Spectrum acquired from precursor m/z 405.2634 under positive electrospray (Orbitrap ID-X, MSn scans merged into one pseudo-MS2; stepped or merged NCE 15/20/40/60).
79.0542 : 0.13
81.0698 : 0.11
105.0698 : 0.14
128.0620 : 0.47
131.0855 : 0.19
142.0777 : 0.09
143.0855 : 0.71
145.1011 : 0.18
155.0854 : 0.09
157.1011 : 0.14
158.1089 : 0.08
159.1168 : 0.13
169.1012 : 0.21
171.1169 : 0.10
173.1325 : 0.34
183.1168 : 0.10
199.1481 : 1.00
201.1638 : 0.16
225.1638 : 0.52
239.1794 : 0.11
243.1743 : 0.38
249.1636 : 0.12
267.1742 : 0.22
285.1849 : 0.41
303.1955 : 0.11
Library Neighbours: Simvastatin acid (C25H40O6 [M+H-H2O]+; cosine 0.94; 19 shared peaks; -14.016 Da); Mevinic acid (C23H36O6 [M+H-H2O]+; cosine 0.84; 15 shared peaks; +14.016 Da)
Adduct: [M+H]+
Candidate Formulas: C24H36O5 (-0.4 ppm), C19H37ClN4O3 (+1.7 ppm), C18H37N4O4P (+2.2 ppm), C15H30F2N10O (-2.7 ppm), C15H35F3N6OS (+4.0 ppm); 19 CHNOPSFCl formulas within 5 ppm
Formula: C24H36O5
Fragments: 285.1849 C19H25O2+; 267.1742 C19H23O+; 243.1743 C17H23O+; 225.1638 C17H21+; 199.1481 C15H19+; 173.1325 C13H17+; 143.0855 C11H11+; 128.0620 C10H8+
Class: Lactones / Delta valerolactones
Smiles: CCC(C)C(=O)OC1CC(C)C=C2C=CC(C)C(CCC3CC(O)CC(=O)O3)C21
Name: lovastatin
Reported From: Aspergillus terreus, Monascus ruber, Monascus purpureus and 2 more
